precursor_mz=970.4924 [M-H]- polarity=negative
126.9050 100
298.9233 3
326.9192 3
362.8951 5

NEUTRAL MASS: 971.4992
FORMULA: C20H4Cl4I4O5
FRAGMENTS: 126.9050 I-
DIAGNOSTIC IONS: 126.9050 = iodide
CLASS: Benzopyrans / 1-benzopyrans
GROUPS: lactone; phenol; benzene ring; aryl chloride
SMILES: O=C1OC2(c3cc(I)c(O)c(I)c3Oc3c2cc(I)c(O)c3I)c2c(Cl)c(Cl)c(Cl)c(Cl)c21
NAME: Rose Bengal lactone
INSTRUMENT: Orbitrap ID-X
COLLISION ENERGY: NCE 20/30/60 merged
